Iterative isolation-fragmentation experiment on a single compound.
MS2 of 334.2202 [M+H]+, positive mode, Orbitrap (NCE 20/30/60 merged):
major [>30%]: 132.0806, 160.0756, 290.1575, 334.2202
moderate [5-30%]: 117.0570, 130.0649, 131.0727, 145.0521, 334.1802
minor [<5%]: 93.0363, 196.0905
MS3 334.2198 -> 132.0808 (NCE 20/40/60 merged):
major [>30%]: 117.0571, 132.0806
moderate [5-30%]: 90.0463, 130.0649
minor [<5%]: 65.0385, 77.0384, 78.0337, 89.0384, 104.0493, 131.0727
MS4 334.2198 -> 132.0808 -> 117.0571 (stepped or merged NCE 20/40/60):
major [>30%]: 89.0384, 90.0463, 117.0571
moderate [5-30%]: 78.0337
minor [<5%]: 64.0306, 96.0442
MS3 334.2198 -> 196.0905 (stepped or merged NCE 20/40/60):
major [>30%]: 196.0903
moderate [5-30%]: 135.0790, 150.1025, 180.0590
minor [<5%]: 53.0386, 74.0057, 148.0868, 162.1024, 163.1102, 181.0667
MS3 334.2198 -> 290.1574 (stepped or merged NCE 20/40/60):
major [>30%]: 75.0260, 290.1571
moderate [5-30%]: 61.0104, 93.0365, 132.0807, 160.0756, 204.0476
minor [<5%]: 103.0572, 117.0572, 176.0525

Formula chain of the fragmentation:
C19H32NO2Si+ -(C10H22O2Si)-> C9H10N+ -(CH3)-> C8H7N+
C19H32NO2Si+ -(C3H8)-> C16H24NO2Si+
Formula: C19H31NO2Si
Smiles: CC(C)[Si](OC1CCCC(=O)c2cccnc21)(C(C)C)C(C)C
